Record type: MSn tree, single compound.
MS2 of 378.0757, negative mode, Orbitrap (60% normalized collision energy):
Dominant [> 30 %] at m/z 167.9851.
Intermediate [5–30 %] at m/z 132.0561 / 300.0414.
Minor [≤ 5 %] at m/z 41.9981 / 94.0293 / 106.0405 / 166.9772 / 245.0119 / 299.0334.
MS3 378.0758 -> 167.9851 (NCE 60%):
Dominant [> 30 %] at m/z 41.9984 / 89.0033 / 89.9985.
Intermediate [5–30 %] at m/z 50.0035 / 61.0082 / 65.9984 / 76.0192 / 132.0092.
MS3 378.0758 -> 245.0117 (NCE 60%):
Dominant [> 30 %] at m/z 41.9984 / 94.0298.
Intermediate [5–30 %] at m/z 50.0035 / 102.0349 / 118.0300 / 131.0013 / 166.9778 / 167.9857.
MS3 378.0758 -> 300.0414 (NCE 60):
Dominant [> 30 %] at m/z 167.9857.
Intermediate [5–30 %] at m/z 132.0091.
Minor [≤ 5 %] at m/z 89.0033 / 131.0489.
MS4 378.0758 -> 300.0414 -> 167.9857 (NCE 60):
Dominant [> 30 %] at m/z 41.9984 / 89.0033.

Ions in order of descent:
C19H13ClN5O2- -(C12H10N4)-> C7H3ClNO2-
C19H13ClN5O2- -(C7H7N3)-> C12H6ClN2O2-
C19H13ClN5O2- -(C5H4N)-> C14H9ClN4O2- -(C7H6N3)-> C7H3ClNO2-
1. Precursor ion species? [M-H]-
2. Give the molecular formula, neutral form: C19H14ClN5O2
3. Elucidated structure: Cc1[nH]nc2ncc(C(=O)Nc3ccc(Oc4ccncc4)c(Cl)c3)cc12
